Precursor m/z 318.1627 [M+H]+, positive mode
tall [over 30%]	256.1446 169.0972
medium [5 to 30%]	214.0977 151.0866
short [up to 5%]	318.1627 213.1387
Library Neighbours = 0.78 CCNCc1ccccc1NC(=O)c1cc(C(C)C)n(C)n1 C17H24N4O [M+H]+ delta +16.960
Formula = C17H23N3OS
Fragments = 256.1446 C15H18N3O+, 214.0977 C12H12N3O+, 151.0866 C8H11N2O+
Smiles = CCSCc1cccc(NC(=O)c2cc(C(C)C)n(C)n2)c1
Instrument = Orbitrap ID-X
Collision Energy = NCE 20
